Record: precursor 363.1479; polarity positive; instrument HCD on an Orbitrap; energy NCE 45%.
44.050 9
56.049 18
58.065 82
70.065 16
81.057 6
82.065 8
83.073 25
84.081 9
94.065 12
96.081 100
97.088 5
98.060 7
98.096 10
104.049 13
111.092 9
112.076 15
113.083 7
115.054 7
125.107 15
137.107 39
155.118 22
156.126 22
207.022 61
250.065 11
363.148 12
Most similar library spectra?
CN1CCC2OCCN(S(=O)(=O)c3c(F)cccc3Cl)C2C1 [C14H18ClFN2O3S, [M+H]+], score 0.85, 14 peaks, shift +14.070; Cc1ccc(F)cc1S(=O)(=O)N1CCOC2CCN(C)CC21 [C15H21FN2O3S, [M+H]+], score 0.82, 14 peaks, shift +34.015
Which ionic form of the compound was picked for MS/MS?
[M+H]+
Formula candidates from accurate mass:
C17H22N4O3S (-1.8 ppm), C17H19F5N2O (-3.1 ppm), C17H20ClFN6 (-4.4 ppm), C14H23FN4O4S (-4.9 ppm), C12H26O12 (-5.0 ppm); 49 CHNOPSFCl formulas within 5 ppm
Q: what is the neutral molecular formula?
C17H22N4O3S
The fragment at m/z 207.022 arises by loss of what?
C8H16N2O
Identify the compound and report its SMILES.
CN1CCC2OCCN(S(=O)(=O)c3cnn(-c4ccccc4)c3)C2C1
